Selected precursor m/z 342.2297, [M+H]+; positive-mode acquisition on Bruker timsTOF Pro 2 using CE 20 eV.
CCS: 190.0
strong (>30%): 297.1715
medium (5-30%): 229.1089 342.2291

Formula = C19H27N5O
Fragments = 297.1715 C17H21N4O+; 229.1089 C12H13N4O+
Smiles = Cc1cc(-n2cncn2)ccc1C(=O)N(CCN(C)C)C1CCCC1
Name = N-cyclopentyl-N-[2-(dimethylamino)ethyl]-2-methyl-4-(1H-1,2,4-triazol-1-yl)benzamide
